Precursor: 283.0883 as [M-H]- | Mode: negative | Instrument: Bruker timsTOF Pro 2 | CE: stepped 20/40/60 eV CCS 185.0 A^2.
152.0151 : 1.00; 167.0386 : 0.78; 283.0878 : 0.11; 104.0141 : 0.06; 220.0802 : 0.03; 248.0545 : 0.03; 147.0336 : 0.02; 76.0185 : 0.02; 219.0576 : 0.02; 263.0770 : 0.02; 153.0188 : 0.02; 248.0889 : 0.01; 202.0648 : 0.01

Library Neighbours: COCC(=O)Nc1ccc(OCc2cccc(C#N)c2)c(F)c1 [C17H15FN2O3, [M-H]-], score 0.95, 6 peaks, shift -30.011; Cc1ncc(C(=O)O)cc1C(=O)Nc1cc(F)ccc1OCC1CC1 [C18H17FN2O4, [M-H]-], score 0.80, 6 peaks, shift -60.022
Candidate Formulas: C16H13FN2O2 (-1.9 ppm), C17H17O2P (-3.7 ppm), C8H20N4O3S2 (-7.4 ppm), C16H16N2OS (-9.7 ppm), C13H17ClN2O3 (+9.9 ppm); 33 CHNOPSFCl formulas within 10 ppm
Formula: C16H13FN2O2
Fragments: 167.0386 C8H6FNO2-, 152.0151 C7H3FNO2-, 104.0141 C6H2NO-
Groups: amide; nitrile; benzene ring; aryl fluoride
Smiles: CC(=O)Nc1ccc(OCc2cccc(C#N)c2)c(F)c1
